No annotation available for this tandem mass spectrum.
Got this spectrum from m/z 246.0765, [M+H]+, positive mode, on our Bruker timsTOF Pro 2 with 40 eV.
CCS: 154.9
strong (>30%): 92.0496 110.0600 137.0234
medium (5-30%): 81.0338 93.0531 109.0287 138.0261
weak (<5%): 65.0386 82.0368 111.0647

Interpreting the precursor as [M+H]+ gives M = 246.0765 - 1.0073, i.e. 245.0692 Da.
Within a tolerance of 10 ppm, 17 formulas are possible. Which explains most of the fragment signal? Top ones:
C13H11NO4 +1.7 ppm, 95%
C8H12ClN5O2 +5.2 ppm, 96%
C7H12N5O3P +5.9 ppm, 96%
Result: C13H11NO4 (+1.7 ppm, RDBE 9). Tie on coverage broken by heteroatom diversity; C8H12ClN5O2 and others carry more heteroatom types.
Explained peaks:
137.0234 C7H5O3+, loss of C6H7NO
110.0600 C6H8NO+, loss of C7H4O3
109.0287 C6H5O2+, loss of C7H7NO2
92.0496 C6H6N+, loss of C7H6O4
81.0338 C5H5O+, loss of C8H7NO3
65.0386 C5H5+, loss of C8H7NO4
Structural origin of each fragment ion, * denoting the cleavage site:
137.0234 *C(=O)c1ccc(O)cc1O
110.0600 *OCc1ccccn1
109.0287 *c1ccc(O)cc1O
92.0496 *Cc1ccccn1
The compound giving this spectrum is (pyridin-2-yl)methyl 2,4-dihydroxybenzoate, C13H11NO4, SMILES c1cccnc1COC(=O)c1ccc(O)cc1O.
